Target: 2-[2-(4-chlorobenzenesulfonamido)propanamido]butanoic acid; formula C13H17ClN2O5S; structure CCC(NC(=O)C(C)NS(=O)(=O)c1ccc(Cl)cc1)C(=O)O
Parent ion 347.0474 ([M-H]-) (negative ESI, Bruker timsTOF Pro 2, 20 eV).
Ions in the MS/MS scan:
**High (>30%)** 174.9626,347.0466
**Mid (5-30%)** 171.0774,215.9890,303.0571
**Low (<5%)** 102.0555,111.0002,189.9736
